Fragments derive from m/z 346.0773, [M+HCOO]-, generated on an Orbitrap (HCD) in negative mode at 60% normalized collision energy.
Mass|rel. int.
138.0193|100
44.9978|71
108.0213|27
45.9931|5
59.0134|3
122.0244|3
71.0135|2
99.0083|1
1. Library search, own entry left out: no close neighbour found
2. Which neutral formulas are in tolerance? C12H14F2N3O2P (-0.2 ppm), C12H15NO8 (-2.2 ppm), C9H21ClN3O2PS (+3.4 ppm); 20 CHNOPSFCl formulas within 5 ppm
3. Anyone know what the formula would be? C12H15NO8
4. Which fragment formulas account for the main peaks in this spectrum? 138.0193 C6H4NO3-; 108.0213 C6H4O2-; 44.9978 CHO2-
5. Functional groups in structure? alcohol; nitro; glycoside; benzene ring
6. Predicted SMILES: O=[N+]([O-])c1ccccc1OC1OC(CO)C(O)C(O)C1O
